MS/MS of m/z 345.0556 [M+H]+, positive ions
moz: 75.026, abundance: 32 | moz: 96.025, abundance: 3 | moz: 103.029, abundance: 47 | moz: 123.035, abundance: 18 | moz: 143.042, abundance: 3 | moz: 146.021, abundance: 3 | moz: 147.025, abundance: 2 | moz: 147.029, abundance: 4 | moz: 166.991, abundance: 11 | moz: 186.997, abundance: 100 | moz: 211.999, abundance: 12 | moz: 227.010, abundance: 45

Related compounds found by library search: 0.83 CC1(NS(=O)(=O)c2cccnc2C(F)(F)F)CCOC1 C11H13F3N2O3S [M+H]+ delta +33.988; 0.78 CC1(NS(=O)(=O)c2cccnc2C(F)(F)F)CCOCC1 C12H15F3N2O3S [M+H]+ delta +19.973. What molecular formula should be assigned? C11H15F3N2O3S2. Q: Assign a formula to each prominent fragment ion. 227.010 C6H6F3N2O2S+; 211.999 C6H5F3NO2S+; 186.997 C6H4FN2O2S+; 146.021 C6H3F3N+; 75.026 C3H7S+. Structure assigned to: N-[4-hydroxy-3-(methylsulfanyl)butan-2-yl]-2-(trifluoromethyl)pyridine-3-sulfonamide. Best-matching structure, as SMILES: CSC(CO)C(C)NS(=O)(=O)c1cccnc1C(F)(F)F. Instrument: Bruker timsTOF Pro 2. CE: 40 eV.
